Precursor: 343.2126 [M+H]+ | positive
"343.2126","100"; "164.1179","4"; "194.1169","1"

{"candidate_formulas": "C19H26N4O2 (-0.7 ppm), C14H29F3N4S (-3.4 ppm), C16H27FN4O3 (-4.1 ppm); 17 CHNOPSFCl formulas within 5 ppm", "formula": "C19H26N4O2", "fragments": "164.1179 C9H14N3+", "groups": "methoxy, aniline nitrogen, benzene ring, pyrimidine", "smiles": "COc1cc(OC)cc(N2CCCN(c3cc(C)nc(C)n3)CC2)c1", "instrument": "Orbitrap ID-X", "collision_energy": "NCE 20%"}
